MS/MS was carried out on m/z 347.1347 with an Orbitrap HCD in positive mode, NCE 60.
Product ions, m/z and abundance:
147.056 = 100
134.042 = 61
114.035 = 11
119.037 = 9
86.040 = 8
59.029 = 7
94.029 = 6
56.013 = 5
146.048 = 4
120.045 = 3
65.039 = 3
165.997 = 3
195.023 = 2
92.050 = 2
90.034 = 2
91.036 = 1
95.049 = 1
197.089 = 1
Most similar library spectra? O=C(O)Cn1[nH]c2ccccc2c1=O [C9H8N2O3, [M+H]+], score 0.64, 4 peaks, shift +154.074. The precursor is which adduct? [M+H]+. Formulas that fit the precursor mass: C14H20F2N4O2S (-0.2 ppm), C18H25Cl2FO (+2.2 ppm), C10H24Cl2N6O3 (-3.7 ppm); 36 CHNOPSFCl formulas within 5 ppm. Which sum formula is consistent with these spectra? C14H20F2N4O2S. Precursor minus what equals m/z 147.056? C6H14F2N2OS. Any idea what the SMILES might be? CN=S(=O)(c1ccc(NC(=O)N2CCC(F)(F)C2)cc1)N(C)C. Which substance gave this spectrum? 3,3-difluoro-N-[4-(trimethyl-S-aminosulfonimidoyl)phenyl]pyrrolidine-1-carboxamide.
